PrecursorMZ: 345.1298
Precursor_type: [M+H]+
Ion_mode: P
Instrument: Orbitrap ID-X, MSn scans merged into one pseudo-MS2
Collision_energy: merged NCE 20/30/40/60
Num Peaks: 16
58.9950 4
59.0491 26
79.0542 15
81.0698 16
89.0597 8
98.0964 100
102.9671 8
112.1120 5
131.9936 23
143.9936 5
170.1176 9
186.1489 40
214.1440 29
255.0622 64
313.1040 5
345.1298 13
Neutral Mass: 344.1228
Candidate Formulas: C15H24N2O3S2 (-0.9 ppm), C18H20F4S (+1.0 ppm), C10H16F4N6O3 (+1.5 ppm), C7H17F5N6O4 (-1.8 ppm); 38 CHNOPSFCl formulas within 5 ppm
Formula: C15H24N2O3S2
Fragments: 255.0622 C11H15N2OS2+; 214.1440 C11H20NO3+; 186.1489 C10H20NO2+; 131.9936 C4H6NS2+; 98.0964 C6H12N+; 81.0698 C6H9+; 79.0542 C6H7+; 59.0491 C3H7O+
Groups: amide; methoxy; thioether; piperidine; thiazole
Smiles: C(OC)C(OC)C(=O)N1CCC(CSc2nc(C)cs2)CC1
